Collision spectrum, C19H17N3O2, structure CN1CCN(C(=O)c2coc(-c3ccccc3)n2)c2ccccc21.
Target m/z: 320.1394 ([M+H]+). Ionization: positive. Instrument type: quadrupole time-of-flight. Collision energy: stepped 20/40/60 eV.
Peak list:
320.1409:100[C19H18N3O2+] 305.1168:3[C18H15N3O2+] 302.1294:5[C19H16N3O+] 172.0404:29[C10H6NO2+] 148.1004:79[C9H12N2+] 147.0928:24[C9H11N2+] 146.0847:3[C9H10N2+] 144.0456:11[C9H6NO+] 133.0770:28[C8H9N2+] 116.0506:42[C8H6N+] 105.0351:4 89.0398:9[C7H5+]
CCS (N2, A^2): 175.9
